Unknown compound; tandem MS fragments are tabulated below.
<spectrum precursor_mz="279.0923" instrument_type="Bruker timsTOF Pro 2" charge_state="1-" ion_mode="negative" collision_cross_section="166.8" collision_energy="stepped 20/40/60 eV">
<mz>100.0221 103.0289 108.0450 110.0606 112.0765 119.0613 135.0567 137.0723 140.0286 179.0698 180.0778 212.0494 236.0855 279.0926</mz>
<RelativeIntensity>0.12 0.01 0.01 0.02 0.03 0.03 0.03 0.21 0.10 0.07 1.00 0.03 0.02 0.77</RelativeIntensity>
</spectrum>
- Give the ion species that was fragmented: [M-H]-
- What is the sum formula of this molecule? C12H16N4O2S
- What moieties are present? alcohol; urea; piperidine
- SMILES: O=C(Nc1nnc(C2CC2)s1)N1CCC2CC2(O)C1
